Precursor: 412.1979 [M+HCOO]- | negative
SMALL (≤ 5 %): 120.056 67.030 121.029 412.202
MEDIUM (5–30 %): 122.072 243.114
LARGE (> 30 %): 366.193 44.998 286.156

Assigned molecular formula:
C20H25N5O2
What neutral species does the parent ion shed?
CH2O2 (formic acid from the adduct) to 366.193
Inferred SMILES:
O=C(NCc1ccc(C(=O)N2CCCCC2)cc1)N1CCn2cncc2C1
Instrument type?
Orbitrap ID-X
CE:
stepped or merged NCE 15/20/60
